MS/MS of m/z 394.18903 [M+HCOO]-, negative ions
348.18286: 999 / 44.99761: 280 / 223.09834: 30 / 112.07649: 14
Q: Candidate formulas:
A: C20H23N5O (+1.6 ppm), C12H24F5N5O (+2.1 ppm), C18H28N3O2P (-3.1 ppm), C12H27F4N5S (-4.3 ppm), C14H25F2N5O3 (-4.9 ppm); 15 CHNOPSFCl formulas within 5 ppm
Q: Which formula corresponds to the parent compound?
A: C20H23N5O
Q: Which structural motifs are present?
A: amide; benzene ring; imidazole
Q: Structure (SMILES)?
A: c1(C)ccc(-c2nc3cnccn3c2NCCC(=O)NCC2CC2)cc1
Q: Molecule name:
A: N-(CYCLOPROPYLMETHYL)-3-{[2-(4-METHYLPHENYL)IMIDAZO[1,2-A]PYRAZIN-3-YL]AMINO}PROPANAMIDE
Q: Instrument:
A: Orbitrap ID-X
Q: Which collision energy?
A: NCE 15%
